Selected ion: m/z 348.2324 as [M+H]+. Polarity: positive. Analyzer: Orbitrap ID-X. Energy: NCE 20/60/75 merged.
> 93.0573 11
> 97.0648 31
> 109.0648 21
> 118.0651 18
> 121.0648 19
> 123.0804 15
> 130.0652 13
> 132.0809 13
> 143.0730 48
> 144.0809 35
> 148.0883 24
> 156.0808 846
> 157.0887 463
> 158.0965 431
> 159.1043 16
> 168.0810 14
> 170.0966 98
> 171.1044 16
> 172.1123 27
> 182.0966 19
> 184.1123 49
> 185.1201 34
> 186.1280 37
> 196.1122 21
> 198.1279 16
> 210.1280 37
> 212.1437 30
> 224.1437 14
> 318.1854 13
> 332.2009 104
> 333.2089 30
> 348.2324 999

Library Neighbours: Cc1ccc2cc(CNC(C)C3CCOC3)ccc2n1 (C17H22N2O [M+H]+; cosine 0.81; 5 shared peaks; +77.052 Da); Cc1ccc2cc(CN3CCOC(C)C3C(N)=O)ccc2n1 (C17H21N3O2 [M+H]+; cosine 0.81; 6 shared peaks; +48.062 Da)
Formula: C24H29NO
Class: Steroids and steroid derivatives / Androstane steroids
Groups: ketone; pyridine; steroid-type tetracycle
Smiles: CC12CCC(=O)C=C1CCC1C2CCC2(C)C(c3cccnc3)=CCC12
